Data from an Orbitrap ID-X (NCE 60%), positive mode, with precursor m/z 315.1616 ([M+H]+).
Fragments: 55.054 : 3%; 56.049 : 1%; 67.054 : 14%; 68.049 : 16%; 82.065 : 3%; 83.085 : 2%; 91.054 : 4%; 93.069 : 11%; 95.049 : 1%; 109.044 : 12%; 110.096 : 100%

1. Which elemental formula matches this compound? C17H19FN4O
2. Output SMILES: O=C(Cc1ccc(F)cc1)N1C2CCC1CC(n1cncn1)C2
